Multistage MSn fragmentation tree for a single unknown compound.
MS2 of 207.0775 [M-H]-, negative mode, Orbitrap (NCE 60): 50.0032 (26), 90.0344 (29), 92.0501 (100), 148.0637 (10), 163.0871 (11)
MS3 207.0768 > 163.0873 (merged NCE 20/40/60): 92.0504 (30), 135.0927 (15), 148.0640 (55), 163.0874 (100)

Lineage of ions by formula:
C10H11N2O3- -(CO2)-> C9H11N2O-
formula: C10H12N2O3
smiles: Cc1nc(C(=O)N(C)C)ccc1C(=O)O
